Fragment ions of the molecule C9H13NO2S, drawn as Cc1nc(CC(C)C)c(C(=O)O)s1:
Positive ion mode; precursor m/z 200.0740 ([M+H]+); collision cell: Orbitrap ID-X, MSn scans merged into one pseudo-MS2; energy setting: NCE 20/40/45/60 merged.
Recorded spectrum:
strong (>30%): 113.0293 [C5H7NS+] 200.0739 [C9H14NO2S+]
medium (5-30%): 42.0338 70.9949 72.0027 114.0372 [C5H8NS+] 156.0841 [C8H14NS+] 157.0191 [C6H7NO2S+]
weak (<5%): 44.9793 53.0385 73.0105 97.0105 [C5H5S+] 98.0058 [C4H4NS+] 154.0685 [C8H12NS+] 158.0270 [C6H8NO2S+]
